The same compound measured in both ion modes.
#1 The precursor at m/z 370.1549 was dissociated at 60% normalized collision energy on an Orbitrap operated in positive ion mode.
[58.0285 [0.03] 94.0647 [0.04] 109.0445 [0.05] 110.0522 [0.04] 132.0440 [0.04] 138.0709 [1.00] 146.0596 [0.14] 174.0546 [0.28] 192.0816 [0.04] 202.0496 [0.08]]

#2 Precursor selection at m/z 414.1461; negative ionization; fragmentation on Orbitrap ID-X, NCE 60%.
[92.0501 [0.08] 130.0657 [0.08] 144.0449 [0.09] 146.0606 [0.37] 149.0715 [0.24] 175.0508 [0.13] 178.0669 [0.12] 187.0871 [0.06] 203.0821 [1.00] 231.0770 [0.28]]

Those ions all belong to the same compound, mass 369.1476 from 370.1549 as [M+H]+; 369.1479 from 414.1461 as [M+HCOO]-.
Q: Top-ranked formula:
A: C20H20FN3O3
Q: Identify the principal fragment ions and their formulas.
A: from the [M+H]+ precursor, 202.0496 C11H8NO3+, 174.0546 C10H8NO2+, 146.0596 C9H8NO+, 138.0709 C8H9FN+, 109.0445 C7H6F+
Q: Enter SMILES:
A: CNC(=O)c1cccc(NC(=O)C2CC(=O)N(c3ccc(F)c(C)c3)C2)c1
